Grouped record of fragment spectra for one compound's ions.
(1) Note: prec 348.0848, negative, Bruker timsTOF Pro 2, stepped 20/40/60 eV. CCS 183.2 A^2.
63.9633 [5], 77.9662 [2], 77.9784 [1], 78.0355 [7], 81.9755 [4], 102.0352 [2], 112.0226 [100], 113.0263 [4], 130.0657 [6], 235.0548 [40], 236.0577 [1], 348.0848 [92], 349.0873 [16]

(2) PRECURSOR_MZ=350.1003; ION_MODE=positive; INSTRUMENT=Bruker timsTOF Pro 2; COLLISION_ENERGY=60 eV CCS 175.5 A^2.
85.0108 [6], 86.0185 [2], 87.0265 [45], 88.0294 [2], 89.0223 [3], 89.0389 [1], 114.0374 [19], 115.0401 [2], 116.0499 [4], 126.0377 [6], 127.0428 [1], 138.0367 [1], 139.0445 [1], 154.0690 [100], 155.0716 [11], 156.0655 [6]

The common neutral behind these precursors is 349.0921 from 348.0848 as [M-H]-, 349.0930 from 350.1003 as [M+H]+.
- Which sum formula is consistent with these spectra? C16H19N3O2S2
- Major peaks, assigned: from the [M+H]+ precursor, 154.0690 C8H12NS+, 126.0377 C6H8NS+, 116.0499 C8H6N+, 114.0374 C5H8NS+
- Which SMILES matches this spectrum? C(c1cccc(C#N)c1)S(=O)(=O)NC(C)(C)c1nc(C)c(C)s1
